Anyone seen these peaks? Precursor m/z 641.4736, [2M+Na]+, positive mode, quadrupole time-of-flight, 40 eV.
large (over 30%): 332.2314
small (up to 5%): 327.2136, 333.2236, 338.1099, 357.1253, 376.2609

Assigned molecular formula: C17H31N3O2. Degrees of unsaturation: 4.
